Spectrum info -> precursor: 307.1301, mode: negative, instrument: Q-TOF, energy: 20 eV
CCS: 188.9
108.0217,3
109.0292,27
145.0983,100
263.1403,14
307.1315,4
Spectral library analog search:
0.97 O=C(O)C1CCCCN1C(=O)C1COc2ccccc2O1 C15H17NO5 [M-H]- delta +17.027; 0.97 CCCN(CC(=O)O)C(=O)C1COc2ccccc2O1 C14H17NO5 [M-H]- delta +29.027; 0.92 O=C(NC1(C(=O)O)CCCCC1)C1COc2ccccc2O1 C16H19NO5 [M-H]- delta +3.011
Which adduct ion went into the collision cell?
[M-H]-
Neutral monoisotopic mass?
308.1372
So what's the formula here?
C15H20N2O5
From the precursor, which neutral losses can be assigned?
CO2 (carbon dioxide) to 263.1403
Library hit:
2-[1-(2,3-dihydro-1,4-benzodioxin-2-yl)-N-[2-(dimethylamino)ethyl]formamido]acetic acid
Structural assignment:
CN(C)CCN(CC(=O)O)C(=O)C1COc2ccccc2O1
